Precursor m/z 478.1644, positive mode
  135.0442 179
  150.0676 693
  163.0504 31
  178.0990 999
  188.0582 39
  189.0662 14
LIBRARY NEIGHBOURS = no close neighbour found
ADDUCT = [M+NH4]+
CANDIDATE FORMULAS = C22H24N2O7S (+0.3 ppm), C19H26Cl2F4N2O2 (-0.4 ppm), C13H28Cl2F2N4O7 (+0.6 ppm), C20H30Cl2F3O2P (-1.5 ppm), C12H26Cl2F4N8S (-1.9 ppm); 168 CHNOPSFCl formulas within 5 ppm
FORMULA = C22H24N2O7S
FRAGMENTS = 178.0990 C11H14O2+; 163.0504 C8H7N2O2+; 150.0676 C9H10O2+; 135.0442 C8H7O2+
CLASS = Organoheterocyclic compounds > Isoindoles and derivatives > Isoindolines
GROUPS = amide, imide, sulfone, methoxy, benzene ring
SMILES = N1(C(CS(C)(=O)=O)c2ccc(OC)c(OCC)c2)C(=O)c2cccc(NC(C)=O)c2C1=O
NAME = Apremilast
INSTRUMENT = Orbitrap ID-X
COLLISION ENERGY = NCE 60
